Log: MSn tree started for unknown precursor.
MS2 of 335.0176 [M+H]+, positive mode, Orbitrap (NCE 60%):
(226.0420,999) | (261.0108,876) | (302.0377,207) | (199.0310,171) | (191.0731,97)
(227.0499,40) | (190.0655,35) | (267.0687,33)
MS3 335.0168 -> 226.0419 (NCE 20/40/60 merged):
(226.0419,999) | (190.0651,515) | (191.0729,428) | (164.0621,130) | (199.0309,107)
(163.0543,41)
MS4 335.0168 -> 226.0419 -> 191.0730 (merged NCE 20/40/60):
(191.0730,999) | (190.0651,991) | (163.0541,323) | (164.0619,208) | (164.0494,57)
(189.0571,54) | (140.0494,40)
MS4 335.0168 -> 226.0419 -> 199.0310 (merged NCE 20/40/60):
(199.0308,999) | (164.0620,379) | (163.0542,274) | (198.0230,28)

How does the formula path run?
C16H13Cl2N2S+ -(C2H4ClNS)-> C14H9ClN+ -(Cl)-> C14H9N+
C16H13Cl2N2S+ -(C2H4ClNS)-> C14H9ClN+ -(CHN)-> C13H8Cl+
Based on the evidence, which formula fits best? C16H12Cl2N2S. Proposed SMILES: CN1C(=S)CN=C(c2ccccc2Cl)c2cc(Cl)ccc21.
